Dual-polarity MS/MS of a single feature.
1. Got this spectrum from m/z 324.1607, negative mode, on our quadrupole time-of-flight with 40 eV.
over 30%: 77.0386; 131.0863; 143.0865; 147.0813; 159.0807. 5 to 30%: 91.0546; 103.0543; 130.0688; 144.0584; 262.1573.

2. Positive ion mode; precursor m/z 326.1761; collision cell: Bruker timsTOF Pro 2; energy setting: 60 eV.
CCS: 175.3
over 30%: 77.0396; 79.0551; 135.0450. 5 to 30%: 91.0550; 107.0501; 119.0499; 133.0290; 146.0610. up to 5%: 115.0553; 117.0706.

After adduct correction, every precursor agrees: 325.1680 from 324.1607 as [M-H]-; 325.1688 from 326.1761 as [M+H]+.
FORMULA	C20H23NO3
FRAGMENTS	from the [M-H]- precursor, 159.0807 C11H11O-, 147.0813 C10H11O-, 143.0865 C11H11-, 131.0863 C10H11-, 77.0386 C6H5-
SMILES	O=C(O)c1ccccc1CN1CCC(c2ccccc2)C(CO)C1
